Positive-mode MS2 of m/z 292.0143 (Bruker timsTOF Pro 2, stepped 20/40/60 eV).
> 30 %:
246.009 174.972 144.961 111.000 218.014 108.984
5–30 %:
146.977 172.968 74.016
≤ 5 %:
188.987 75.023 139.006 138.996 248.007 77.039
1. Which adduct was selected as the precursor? [M+H]+
2. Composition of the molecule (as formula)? C11H11Cl2NO4
3. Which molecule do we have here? 2-[2-(2,4-dichlorophenoxy)acetamido]propanoic acid
4. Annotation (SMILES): CC(NC(=O)COc1ccc(Cl)cc1Cl)C(=O)O
